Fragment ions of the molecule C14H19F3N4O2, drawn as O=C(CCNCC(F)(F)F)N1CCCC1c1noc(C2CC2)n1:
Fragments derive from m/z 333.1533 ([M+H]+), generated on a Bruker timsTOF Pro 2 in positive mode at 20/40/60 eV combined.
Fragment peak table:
70.066|100
92.031|22
112.038|58
112.077|13
112.088|3
124.077|2
180.114|40
222.125|23
223.106|3
234.125|20
333.154|86
Collision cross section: 176.8
